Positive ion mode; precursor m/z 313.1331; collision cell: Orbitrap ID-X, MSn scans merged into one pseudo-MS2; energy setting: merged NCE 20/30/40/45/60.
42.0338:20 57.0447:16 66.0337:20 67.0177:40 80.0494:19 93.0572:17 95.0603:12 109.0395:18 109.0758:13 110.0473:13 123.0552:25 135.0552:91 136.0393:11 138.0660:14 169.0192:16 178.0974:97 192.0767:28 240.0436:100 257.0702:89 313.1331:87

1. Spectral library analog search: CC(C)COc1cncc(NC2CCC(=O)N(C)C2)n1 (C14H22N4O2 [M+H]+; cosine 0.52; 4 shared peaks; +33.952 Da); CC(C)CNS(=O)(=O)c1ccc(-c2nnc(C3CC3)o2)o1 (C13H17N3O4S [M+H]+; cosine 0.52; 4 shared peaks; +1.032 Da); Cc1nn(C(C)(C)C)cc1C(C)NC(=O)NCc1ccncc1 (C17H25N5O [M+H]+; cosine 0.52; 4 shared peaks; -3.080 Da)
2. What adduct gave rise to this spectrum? [M+H]+
3. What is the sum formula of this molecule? C13H20N4O3S
4. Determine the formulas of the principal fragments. 257.0702 C9H13N4O3S+, 240.0436 C9H10N3O3S+, 178.0974 C9H12N3O+
5. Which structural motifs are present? sulfonamide
6. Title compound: N-(BUTAN-2-YL)-2,5-DIMETHYL-4-(5-METHYL-1,3,4-OXADIAZOL-2-YL)-1H-PYRROLE-3-SULFONAMIDE
7. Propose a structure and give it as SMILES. O=S(=O)(NC(C)CC)c1c(C)[nH]c(C)c1-c1nnc(C)o1
